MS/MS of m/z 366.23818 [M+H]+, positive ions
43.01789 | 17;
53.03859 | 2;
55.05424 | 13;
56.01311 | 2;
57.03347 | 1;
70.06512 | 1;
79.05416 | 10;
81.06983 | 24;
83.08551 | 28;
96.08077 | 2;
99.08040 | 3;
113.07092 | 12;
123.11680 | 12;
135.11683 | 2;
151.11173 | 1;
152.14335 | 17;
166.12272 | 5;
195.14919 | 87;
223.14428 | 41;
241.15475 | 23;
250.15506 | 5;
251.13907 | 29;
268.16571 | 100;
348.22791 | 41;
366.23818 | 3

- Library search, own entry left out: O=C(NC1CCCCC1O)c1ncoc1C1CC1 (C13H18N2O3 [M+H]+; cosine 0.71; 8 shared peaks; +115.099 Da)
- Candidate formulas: C19H31N3O4 (-1.5 ppm), C19H34ClF2NO (+3.3 ppm), C18H34F2NO2P (+3.8 ppm); 12 CHNOPSFCl formulas within 5 ppm
- Best-fit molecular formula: C19H31N3O4
- Anyone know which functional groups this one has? amide, imide, alcohol, urea
- Resolved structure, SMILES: O=C1N(CC(=O)NC(C)(CO)C2CC2)C(=O)NC12CC(C)CC(C)(C)C2
- Which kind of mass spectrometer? Orbitrap ID-X, MSn scans merged into one pseudo-MS2
- CE: NCE 15/20/40/60 merged
